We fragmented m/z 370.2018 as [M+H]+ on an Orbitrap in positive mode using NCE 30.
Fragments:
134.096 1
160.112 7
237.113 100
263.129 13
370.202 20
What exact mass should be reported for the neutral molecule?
369.1953
Which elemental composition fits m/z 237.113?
C14H13N4+
Proposed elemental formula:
C23H23N5
Ring/double-bond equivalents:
15
Canonical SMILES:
Cc1ccccc1N1CCN(c2nccn3nc(-c4ccccc4)cc23)CC1
Identify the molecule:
1-(2-METHYLPHENYL)-4-{2-PHENYLPYRAZOLO[1,5-A]PYRAZIN-4-YL}PIPERAZINE
